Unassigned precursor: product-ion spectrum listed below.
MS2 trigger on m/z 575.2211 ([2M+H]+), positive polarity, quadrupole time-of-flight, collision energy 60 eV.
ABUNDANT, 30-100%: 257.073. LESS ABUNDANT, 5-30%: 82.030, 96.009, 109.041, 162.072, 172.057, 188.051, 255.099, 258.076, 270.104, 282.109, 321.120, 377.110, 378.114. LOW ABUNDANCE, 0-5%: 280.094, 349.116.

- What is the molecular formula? C15H14FN3O2
- Which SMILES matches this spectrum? CNC(=O)c1cnc(C=Cc2ccc(C)c(F)c2)[nH]c1=O
